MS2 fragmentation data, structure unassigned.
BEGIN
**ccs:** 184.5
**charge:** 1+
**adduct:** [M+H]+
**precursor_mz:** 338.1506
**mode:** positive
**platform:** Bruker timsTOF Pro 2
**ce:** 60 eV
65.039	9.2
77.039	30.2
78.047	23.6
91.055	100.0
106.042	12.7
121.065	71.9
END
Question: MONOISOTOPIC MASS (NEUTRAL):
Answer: 337.1426
Question: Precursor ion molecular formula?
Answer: C19H20N3O3+
Question: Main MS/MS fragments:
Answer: 121.065 C8H9O+, 106.042 C5H4N3+, 91.055 C7H7+, 78.047 C6H6+, 77.039 C6H5+, 65.039 C5H5+
Question: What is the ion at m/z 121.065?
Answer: C8H9O+
Question: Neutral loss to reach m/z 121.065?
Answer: C11H11N3O2
Question: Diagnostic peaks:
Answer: 91.055 = benzyl/tropylium, 77.039 = phenyl
Question: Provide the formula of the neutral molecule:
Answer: C19H19N3O3
Question: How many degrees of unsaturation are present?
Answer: 12
Question: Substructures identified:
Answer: methoxy, aniline nitrogen, benzene ring
Question: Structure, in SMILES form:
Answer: COc1ccc(-n2ccnc(NCc3cccc(OC)c3)c2=O)cc1
